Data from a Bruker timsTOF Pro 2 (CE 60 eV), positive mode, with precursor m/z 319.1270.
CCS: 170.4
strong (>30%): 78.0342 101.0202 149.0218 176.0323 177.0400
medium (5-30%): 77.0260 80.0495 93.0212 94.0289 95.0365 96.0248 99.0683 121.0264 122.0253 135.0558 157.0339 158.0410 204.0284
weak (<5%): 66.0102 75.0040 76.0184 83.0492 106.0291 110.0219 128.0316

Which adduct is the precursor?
[M+H]+
What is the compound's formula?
C14H17F3N2O3
What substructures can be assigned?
amide, pyridine, trifluoromethyl
2D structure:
CN(CC1CCCO1)C(=O)c1ccnc(OCC(F)(F)F)c1
